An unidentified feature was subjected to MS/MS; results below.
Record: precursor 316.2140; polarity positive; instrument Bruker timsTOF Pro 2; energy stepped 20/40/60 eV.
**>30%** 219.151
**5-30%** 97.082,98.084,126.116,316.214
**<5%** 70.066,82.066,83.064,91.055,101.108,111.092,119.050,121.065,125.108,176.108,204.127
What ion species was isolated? [M+H]+. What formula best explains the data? C17H25N5O. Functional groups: tertiary amine, benzene ring, piperazine. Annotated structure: Cc1nnc(CN2CCN(CCOc3ccccc3)CC2)n1C.
